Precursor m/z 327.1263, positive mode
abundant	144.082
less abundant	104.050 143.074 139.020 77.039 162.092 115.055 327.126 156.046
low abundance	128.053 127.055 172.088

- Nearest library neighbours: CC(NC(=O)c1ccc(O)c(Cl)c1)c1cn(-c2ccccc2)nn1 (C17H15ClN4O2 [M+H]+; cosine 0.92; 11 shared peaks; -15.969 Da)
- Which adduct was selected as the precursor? [M+H]+
- What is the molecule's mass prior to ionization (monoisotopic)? 326.1179
- Possible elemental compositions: C17H15FN4O2 (+3.4 ppm), C11H17F3N4O4 (-3.6 ppm), C20H22S2 (+8.4 ppm), C12H18N6O3S (+8.9 ppm), C16H23ClN2OS (-9.0 ppm); 54 CHNOPSFCl formulas within 10 ppm
- Neutral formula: C17H15FN4O2
- SMILES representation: CC(NC(=O)c1ccc(O)cc1F)c1cn(-c2ccccc2)nn1
- Which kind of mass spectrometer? Bruker timsTOF Pro 2
- Collision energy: 20/40/60 eV combined
- Collision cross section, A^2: 177.2
